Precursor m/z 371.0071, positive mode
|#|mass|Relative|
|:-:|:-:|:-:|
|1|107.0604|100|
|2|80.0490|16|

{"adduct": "[M+H]+", "neutral_mass": "369.9987", "formula": "C14H15BrN2O3S", "rdbe": "8", "groups": "methoxy, sulfonamide, benzene ring, pyridine, aryl bromide", "smiles": "COc1cc(C)c(Br)cc1S(=O)(=O)NCc1ccncc1", "name": "5-bromo-2-methoxy-4-methyl-N-[(pyridin-4-yl)methyl]benzene-1-sulfonamide", "instrument": "Bruker timsTOF Pro 2", "collision_energy": "40 eV", "ccs": "182.2"}
